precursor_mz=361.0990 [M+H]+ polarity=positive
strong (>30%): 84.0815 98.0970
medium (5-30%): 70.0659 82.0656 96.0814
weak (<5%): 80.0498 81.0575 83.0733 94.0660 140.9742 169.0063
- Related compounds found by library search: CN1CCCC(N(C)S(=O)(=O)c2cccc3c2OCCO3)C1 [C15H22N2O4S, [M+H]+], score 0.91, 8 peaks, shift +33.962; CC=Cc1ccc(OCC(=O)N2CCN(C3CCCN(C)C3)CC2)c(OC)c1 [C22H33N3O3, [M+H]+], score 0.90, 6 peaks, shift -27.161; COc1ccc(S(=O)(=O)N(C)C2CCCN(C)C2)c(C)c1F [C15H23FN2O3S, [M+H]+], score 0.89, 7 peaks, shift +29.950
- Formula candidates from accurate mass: C12H15F2N6O3P (+1.6 ppm), C15H21ClN2O4S (+1.9 ppm), C11H19F6O4P (-2.2 ppm), C14H21N2O5PS (+2.3 ppm), C10H17N8O3PS (+9.8 ppm); 127 CHNOPSFCl formulas within 10 ppm
- Candidate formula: C15H21ClN2O4S
- Assign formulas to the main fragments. 140.9742 C6H2ClO2+; 98.0970 C6H12N+; 96.0814 C6H10N+; 84.0815 C5H10N+; 83.0733 C5H9N+; 82.0656 C5H8N+; 70.0659 C4H8N+
- Can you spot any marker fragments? 70.0659 = pyrrolinium (proline/pyrrolidine immonium)
- Write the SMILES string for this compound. CN1CCCC1CN(C)S(=O)(=O)c1cc2c(cc1Cl)OCCO2
- Instrument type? Bruker timsTOF Pro 2
- CE: 60 eV
- Collision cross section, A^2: 177.3
